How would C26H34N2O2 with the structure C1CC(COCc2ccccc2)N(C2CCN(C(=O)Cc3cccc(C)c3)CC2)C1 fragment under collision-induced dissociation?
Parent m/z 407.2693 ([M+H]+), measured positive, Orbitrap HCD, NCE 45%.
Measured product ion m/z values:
|No.|m/z|I %|
|:---|:---|:---|
|1|56.0492|11|
|2|84.0803|100|
|3|91.0538|55|
|4|98.0961|11|
|5|105.0697|9|
|6|140.1070|9|
|7|299.2102|6|
